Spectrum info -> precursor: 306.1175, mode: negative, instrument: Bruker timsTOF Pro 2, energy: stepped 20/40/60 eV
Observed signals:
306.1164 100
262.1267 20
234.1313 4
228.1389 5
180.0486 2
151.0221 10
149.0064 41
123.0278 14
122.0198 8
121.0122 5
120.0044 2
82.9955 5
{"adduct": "[M-H]-", "neutral_mass": "307.1242", "precursor_ion": "C16H20NO3S-", "formula": "C16H21NO3S", "smiles": "O=C(O)CN(C(=O)C1CC1c1ccsc1)C1CCCCC1"}
